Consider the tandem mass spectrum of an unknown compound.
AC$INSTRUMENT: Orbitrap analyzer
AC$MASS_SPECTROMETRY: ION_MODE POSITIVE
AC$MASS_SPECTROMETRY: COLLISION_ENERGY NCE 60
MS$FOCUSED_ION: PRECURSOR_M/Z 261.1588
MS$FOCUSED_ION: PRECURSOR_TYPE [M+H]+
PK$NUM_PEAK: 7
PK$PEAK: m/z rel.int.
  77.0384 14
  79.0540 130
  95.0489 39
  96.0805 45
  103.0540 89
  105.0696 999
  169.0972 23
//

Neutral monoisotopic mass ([M+H]+): 261.1588 - 1.0073 = 260.1515 Da
Considering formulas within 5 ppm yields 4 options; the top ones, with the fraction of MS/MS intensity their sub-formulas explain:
C10H21ClN6 -0.4 ppm, 13%
C10H20F4N2O +1.3 ppm, 0%
C8H17FN8O +2.3 ppm, 92%
C15H20N2O2 -3.7 ppm, 100%
The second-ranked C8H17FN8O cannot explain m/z 169.0972, whereas C15H20N2O2 assigns it as C8H13N2O2+.
Chosen: C15H20N2O2. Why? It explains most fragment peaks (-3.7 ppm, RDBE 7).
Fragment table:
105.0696 C8H9+, loss of C7H12N2O2
103.0540 C8H7+, loss of C7H14N2O2
96.0805 C6H10N+, loss of C9H11NO2
95.0489 C6H7O+, loss of C9H14N2O
79.0540 C6H7+, loss of C9H14N2O2
Hit: fenspiride, C15H20N2O2, O=C1NCC2(CCN(CCc3ccccc3)CC2)O1
State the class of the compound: Organoheterocyclic compounds / Azaspirodecane derivatives
